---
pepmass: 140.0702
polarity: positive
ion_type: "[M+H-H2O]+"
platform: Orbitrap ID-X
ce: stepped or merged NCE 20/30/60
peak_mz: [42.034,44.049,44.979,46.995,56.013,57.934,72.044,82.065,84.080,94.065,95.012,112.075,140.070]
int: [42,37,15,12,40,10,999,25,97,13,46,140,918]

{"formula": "C7H11NO3", "smiles": "O=C(C1CC1C(=O)O)N(C)C"}
